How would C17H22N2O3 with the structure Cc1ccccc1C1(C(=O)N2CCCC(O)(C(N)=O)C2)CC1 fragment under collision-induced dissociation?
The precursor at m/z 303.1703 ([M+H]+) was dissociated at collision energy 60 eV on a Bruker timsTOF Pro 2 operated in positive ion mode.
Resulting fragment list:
"mz","Rel. Int.","assignment"
"65.0389","25","C5H5+"
"91.0548","999","C7H7+"
"103.0538","34","C8H7+"
"115.0546","154","C9H7+"
"116.0625","304","C9H8+"
"128.0624","54","C10H8+"
"129.0700","116","C10H9+"
"131.0860","174","C10H11+"
Collision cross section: 167.9
